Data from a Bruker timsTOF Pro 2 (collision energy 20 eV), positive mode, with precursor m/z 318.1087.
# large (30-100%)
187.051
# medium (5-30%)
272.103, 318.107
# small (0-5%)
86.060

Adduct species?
[M+H]+
Write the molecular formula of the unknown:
C15H15N3O5
Exercise: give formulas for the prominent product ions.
272.103 C14H14N3O3+; 187.051 C10H7N2O2+; 86.060 C4H8NO+
Can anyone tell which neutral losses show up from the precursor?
CH2O2 (formic acid (or H2O + CO)) to 272.103
Substructures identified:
carboxylic acid; amide; benzene ring; morpholine
Structure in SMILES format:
Cc1noc(-c2ccc(C(=O)N3CCOC(C(=O)O)C3)cc2)n1
